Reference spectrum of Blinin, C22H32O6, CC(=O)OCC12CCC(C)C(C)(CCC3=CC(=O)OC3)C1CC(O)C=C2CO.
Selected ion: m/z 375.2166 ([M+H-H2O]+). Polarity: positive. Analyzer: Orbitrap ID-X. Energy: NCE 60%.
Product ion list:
* 67.0538 -> 483
* 79.0538 -> 557
* 81.0695 -> 370
* 91.0538 -> 803
* 93.0695 -> 685
* 95.0850 -> 389
* 105.0695 -> 999
* 107.0851 -> 356
* 117.0693 -> 301
* 119.0853 -> 415
* 131.0850 -> 493
* 145.1006 -> 380
